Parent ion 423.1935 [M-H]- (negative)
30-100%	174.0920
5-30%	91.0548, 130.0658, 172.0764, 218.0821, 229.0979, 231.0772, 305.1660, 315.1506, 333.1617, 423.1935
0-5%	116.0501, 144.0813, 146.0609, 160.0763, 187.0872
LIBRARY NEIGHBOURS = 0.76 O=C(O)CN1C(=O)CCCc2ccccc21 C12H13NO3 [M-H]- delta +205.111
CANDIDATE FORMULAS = C24H28N2O5 (+2.2 ppm), C11H31Cl2FN10O2 (+3.6 ppm), C14H27ClF2N10O (-4.3 ppm); 64 CHNOPSFCl formulas within 5 ppm
FORMULA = C24H28N2O5
FRAGMENTS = 333.1617 C21H21N2O2-, 231.0772 C12H11N2O3-, 229.0979 C13H13N2O2-, 218.0821 C12H12NO3-, 174.0920 C11H12NO-, 172.0764 C11H10NO-, 130.0658 C9H8N-, 91.0548 C7H7-
CLASS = Organic acids and derivatives > Carboxylic acids and derivatives > Amino acids, peptides, and analogues
SMILES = C(CC(NC1CCc2ccccc2N(CC(=O)O)C1=O)C(=O)OCC)c1ccccc1
NAME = benazepril
INSTRUMENT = Orbitrap ID-X
COLLISION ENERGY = NCE 30%
